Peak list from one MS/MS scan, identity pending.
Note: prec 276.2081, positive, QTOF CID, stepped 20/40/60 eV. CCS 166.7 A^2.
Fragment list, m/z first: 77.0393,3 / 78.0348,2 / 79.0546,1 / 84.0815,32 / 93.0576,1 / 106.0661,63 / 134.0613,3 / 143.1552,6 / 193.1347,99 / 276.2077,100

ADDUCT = [M+H]+
DIAGNOSTIC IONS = 84.0815 = tetrahydropyridinium (piperidine type)
FORMULA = C16H25N3O
SMILES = CCCN(C(=O)CCc1ccncc1)C1CCNCC1
